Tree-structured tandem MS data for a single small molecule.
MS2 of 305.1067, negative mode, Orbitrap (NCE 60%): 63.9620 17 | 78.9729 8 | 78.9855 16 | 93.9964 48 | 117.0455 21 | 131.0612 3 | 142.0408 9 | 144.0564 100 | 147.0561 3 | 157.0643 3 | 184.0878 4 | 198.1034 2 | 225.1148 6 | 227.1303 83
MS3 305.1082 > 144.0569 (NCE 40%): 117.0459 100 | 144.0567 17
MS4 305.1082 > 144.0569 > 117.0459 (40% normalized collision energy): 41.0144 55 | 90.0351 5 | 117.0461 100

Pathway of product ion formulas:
C14H17N4O2S- -(C6H11NO2S)-> C8H6N3- -(CHN)-> C7H5N2-
Question: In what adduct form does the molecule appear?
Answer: [M-H]-
Question: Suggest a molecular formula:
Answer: C14H18N4O2S
Question: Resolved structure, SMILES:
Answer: CS(=O)(=O)N1CCC(CNc2ncnc3ccccc23)C1
